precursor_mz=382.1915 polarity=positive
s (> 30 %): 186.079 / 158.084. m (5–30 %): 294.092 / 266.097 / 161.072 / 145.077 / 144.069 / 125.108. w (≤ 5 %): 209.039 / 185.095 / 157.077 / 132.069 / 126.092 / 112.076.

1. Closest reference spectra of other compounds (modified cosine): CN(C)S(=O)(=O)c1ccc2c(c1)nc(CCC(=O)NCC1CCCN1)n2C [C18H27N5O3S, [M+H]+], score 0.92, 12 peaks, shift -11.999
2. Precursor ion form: [M+H]+
3. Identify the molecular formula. C17H27N5O3S
4. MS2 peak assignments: 294.092 C13H16N3O3S+, 158.084 C10H10N2+, 145.077 C9H9N2+, 144.069 C9H8N2+, 125.108 C7H13N2+
5. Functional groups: amide, primary amine, sulfonamide, benzene ring, imidazole
6. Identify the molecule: N-(1-aminopropan-2-yl)-3-[5-(dimethylsulfamoyl)-1-methyl-1H-1,3-benzodiazol-2-yl]-N-methylpropanamide
7. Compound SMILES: CC(CN)N(C)C(=O)CCc1nc2cc(S(=O)(=O)N(C)C)ccc2n1C
8. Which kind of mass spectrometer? Bruker timsTOF Pro 2
9. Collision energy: 60 eV
10. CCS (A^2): 187.4
